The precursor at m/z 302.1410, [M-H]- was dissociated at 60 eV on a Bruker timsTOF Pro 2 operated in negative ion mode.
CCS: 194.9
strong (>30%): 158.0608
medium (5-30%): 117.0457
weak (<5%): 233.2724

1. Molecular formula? C18H17N5
2. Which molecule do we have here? N-[(1H-indol-7-yl)methyl]-3-(4-methyl-4H-1,2,4-triazol-3-yl)aniline
3. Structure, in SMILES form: c1ccc(NCc2cccc3cc[nH]c23)cc1-c1nncn1C
